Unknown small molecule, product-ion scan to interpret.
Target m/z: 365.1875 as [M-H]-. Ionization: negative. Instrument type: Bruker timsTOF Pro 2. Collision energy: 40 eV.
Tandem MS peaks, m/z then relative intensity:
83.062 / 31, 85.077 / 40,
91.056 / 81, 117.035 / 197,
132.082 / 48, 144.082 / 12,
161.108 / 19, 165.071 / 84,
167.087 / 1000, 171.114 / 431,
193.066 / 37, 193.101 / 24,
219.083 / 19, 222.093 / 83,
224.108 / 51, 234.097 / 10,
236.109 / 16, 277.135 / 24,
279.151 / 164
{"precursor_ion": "C22H25N2O3-", "fragments": "279.151 C18H19N2O-, 171.114 C8H15N2O2-, 167.087 C13H11-, 165.071 C13H9-, 117.035 C8H5O-", "formula": "C22H26N2O3", "rdbe": "11", "groups": "carboxylic acid, amide, tertiary amine, benzene ring, piperazine", "smiles": "CC(CC(=O)O)N1CCN(C(=O)C(c2ccccc2)c2ccccc2)CC1", "name": "3-[4-(2,2-diphenylacetyl)piperazin-1-yl]butanoic acid"}
